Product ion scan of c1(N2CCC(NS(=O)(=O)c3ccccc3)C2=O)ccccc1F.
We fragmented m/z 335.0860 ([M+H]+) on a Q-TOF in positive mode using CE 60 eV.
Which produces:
small peaks, up to 5%: 123.027 111.048 104.052 96.038 [C6H5F+] 95.030 [C6H4F+] 81.035 | mid-size peaks, 5 to 30%: 148.056 [C9H7FN+] 125.006 122.041 [C7H5FN+] | big peaks, over 30%: 124.057 [C7H7FN+] 97.012 77.040
CCS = 173.3
